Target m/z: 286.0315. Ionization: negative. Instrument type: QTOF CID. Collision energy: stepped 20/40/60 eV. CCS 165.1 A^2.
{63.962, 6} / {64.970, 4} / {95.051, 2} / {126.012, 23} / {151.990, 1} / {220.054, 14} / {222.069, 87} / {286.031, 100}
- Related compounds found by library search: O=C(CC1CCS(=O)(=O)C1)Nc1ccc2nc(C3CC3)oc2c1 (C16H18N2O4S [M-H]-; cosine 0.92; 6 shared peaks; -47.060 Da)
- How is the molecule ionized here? [M-H]-
- Formula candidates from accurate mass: C12H14ClNO3S (+1.7 ppm), C10H16ClF2NS2 (+2.4 ppm), C8H13ClF2N3O2P (-5.0 ppm), C12H8F3NO4 (-6.2 ppm), C11H3F2N7O (+7.2 ppm); 44 CHNOPSFCl formulas within 10 ppm
- Which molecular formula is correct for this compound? C12H14ClNO3S
- Assigned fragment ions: 222.069 C12H13ClNO-, 220.054 C12H11ClNO-, 126.012 C6H5ClN-, 64.970 HO2S-, 63.962 O2S-
- Functional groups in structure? amide; sulfone; benzene ring; aryl chloride
- Structure, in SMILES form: O=C(CC1CCS(=O)(=O)C1)Nc1cccc(Cl)c1
